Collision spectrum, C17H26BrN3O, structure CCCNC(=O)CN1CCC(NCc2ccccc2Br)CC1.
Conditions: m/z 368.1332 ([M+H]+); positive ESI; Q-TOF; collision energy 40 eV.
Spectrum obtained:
70.065 (2%), 72.081 (16%), 84.081 (7%), 96.081 (100%), 98.097 (3%), 124.076 (11%), 129.103 (18%), 168.965 (3%), 183.150 (16%), 238.022 (4%)
Ion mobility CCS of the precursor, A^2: 178.9
